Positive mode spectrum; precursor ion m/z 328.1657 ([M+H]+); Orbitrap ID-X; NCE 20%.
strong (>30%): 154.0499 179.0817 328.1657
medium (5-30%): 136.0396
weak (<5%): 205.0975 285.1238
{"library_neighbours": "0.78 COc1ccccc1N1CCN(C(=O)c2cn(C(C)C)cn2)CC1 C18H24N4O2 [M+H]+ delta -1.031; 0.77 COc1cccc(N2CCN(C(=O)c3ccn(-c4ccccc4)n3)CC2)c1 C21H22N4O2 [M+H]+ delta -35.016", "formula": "C18H21N3O3", "smiles": "COc1ccccc1N1CCN(C(=O)c2cccn(C)c2=O)CC1", "name": "3-[4-(2-methoxyphenyl)piperazine-1-carbonyl]-1-methyl-1,2-dihydropyridin-2-one"}
